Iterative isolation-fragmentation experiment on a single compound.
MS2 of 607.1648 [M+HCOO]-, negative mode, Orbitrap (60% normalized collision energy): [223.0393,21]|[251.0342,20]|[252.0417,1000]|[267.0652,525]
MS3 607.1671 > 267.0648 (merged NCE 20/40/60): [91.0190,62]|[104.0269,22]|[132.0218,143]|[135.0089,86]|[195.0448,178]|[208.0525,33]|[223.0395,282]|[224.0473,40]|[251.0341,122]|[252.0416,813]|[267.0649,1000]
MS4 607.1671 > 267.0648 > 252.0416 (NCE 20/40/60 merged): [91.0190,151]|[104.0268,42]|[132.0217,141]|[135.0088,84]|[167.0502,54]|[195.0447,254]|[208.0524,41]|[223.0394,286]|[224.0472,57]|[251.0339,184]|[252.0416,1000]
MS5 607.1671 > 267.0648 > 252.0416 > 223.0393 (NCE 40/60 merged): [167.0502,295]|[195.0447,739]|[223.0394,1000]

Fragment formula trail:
C28H31O15- -(C12H20O11)-> C16H11O4- -(CH3)-> C15H8O4- -(CHO)-> C14H7O3-
Suggest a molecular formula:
C27H30O13
What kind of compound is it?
Phenylpropanoids and polyketides > Isoflavonoids > Isoflavonoid O-glycosides
Assigned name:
Glycyroside
Propose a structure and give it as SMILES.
COc1ccc(-c2coc3cc(OC4OC(CO)C(O)C(O)C4OC4OCC(O)(CO)C4O)ccc3c2=O)cc1
Family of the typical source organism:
Fabaceae
